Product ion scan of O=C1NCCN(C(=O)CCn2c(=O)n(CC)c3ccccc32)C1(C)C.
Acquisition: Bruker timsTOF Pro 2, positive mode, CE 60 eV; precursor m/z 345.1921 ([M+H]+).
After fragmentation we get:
175.088(100)
163.088(13)
147.093(14)
147.056(52)
135.056(9)
132.070(3)
119.061(90)
98.060(3)
92.050(8)
CCS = 184.0
